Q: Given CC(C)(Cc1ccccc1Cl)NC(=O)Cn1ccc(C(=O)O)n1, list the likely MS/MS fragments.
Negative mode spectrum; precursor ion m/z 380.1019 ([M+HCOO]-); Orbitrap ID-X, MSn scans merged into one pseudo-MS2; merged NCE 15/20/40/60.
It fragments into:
large [above 30% of base peak]: 334.0963 [C16H17ClN3O3-]
medium [5-30%]: 41.9982 [CNO-]; 124.0513 [C5H6N3O-]; 125.0162 [C7H6Cl-]; 164.0826 [C8H10N3O-]; 290.1062 [C15H17ClN3O-]
small [below 5%]: 67.0299 [C3H3N2-]; 81.0455 [C4H5N2-]; 107.0249 [C5H3N2O-]; 123.0564
